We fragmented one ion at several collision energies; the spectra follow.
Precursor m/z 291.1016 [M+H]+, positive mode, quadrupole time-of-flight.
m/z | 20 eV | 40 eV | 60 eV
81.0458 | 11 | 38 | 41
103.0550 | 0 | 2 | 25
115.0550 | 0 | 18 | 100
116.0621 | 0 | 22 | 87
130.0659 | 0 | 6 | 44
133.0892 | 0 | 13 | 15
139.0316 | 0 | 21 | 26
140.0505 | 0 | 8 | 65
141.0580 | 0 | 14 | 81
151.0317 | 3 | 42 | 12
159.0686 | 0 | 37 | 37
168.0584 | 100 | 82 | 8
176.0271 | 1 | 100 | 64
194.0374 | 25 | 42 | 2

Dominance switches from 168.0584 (C9H11ClN+) to 115.0550 (C9H7+) across the collision energy range.
1. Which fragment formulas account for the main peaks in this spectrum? 194.0374 C10H9ClNO+; 176.0271 C10H7ClN+; 168.0584 C9H11ClN+; 151.0317 C9H8Cl+; 141.0580 C10H7N+; 140.0505 C10H6N+; 139.0316 C8H8Cl+; 133.0892 C9H11N+
2. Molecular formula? C14H15ClN4O
3. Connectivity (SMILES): O=C(NCc1cc[nH]n1)N1CCc2cc(Cl)ccc2C1
